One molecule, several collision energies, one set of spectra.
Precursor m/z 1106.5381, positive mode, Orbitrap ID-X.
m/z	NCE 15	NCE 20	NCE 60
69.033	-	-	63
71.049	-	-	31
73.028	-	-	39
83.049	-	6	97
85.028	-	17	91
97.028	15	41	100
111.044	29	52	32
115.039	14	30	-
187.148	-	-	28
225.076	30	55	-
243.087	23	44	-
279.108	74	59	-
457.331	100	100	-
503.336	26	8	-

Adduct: [M+NH4]+
Fragments: 279.108 C11H19O8+; 243.087 C11H15O6+; 115.039 C5H7O3+; 97.028 C5H5O2+; 85.028 C4H5O2+; 73.028 C3H5O2+; 71.049 C4H7O+; 69.033 C4H5O+
Formula: C52H80O24
Smiles: CC1OC(OC2C(OC(=O)C34CCC(C)(C)CC3C3=CCC5C6(C)CC(O)C(OC7OC(C(=O)O)C(O)C(O)C7O)C(C)(C(=O)O)C6CCC5(C)C3(C)CC4)OCC(O)C2O)C(O)C(O)C1OC1OCC(O)C(O)C1O
Name: 3-GluA-28-Xyl(1-4)Rha(1-2)Ara Medicagenic acid (NMR)
Reported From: Medicago truncatula, Medicago sativa, Medicago citrina
